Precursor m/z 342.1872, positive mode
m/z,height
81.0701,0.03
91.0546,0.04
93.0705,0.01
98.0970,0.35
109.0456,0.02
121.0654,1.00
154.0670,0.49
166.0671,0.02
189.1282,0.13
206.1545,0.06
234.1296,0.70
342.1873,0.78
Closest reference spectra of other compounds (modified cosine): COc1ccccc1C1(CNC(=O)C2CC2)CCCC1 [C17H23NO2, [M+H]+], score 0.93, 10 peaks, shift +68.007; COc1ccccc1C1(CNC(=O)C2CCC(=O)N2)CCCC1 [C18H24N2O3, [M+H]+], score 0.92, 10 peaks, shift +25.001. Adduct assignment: [M+H]+. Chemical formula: C21H24FNO2. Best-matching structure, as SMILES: COc1ccccc1C1(CNC(=O)Cc2ccc(F)cc2)CCCC1. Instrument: Bruker timsTOF Pro 2. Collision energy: 20 eV. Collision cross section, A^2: 178.0.
